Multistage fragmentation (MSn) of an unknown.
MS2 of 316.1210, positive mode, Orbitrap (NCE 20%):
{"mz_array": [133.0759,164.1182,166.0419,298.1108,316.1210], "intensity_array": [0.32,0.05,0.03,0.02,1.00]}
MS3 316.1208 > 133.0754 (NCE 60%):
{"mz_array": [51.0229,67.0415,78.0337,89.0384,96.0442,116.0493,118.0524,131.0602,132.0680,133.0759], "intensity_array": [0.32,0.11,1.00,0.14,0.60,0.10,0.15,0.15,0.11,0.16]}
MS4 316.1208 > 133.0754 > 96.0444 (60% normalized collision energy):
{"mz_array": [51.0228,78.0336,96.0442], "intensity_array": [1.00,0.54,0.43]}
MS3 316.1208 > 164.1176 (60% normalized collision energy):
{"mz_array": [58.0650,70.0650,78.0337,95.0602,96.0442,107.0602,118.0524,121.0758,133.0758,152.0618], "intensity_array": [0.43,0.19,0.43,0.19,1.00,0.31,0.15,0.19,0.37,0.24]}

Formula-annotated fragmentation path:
C17H19ClN3O+ -(C9H10ClNO)-> C8H9N2+
C17H19ClN3O+ -(C8H5ClO)-> C9H14N3+
Which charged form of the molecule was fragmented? [M+H]+
What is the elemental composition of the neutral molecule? C17H18ClN3O
Top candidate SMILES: CN(C(=O)Cc1ccccc1Cl)C1CN(c2ccccn2)C1
